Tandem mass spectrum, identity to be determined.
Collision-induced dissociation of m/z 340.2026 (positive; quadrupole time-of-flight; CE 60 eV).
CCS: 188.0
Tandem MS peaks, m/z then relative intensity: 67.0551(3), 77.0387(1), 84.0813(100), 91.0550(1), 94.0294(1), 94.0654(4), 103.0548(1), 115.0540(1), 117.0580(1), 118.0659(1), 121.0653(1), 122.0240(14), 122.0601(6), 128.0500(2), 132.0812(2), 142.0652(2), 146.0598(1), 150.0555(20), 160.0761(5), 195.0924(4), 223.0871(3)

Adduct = [M+H]+
Neutral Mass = 339.1947
Precursor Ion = C20H26N3O2+
Fragments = 223.0871 C14H11N2O+, 195.0924 C13H11N2+, 160.0761 C10H10NO+, 150.0555 C8H8NO2+, 122.0601 C7H8NO+, 122.0240 C6H4NO2+, 94.0654 C6H8N+, 84.0813 C5H10N+
Formula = C20H25N3O2
Rdbe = 10
Groups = amide; tertiary amine; benzene ring; pyrrolidine
Smiles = O=C(Nc1cccc(CCN2CCCC2)c1)c1coc(C2CCC2)n1
